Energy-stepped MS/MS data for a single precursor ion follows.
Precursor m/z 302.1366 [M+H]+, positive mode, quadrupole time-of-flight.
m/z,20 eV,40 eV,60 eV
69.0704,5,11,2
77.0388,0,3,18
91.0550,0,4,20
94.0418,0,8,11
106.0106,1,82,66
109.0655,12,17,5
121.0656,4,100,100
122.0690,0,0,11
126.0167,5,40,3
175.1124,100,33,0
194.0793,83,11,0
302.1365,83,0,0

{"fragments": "194.0793 C8H11F3NO+, 126.0167 C3H3F3NO+, 106.0106 C3H2F2NO+, 94.0418 C6H6O+, 77.0388 C6H5+, 69.0704 C5H9+", "formula": "C15H18F3NO2", "smiles": "O=C(NCC(F)(F)F)C1(c2ccc(OC)cc2)CCCC1"}
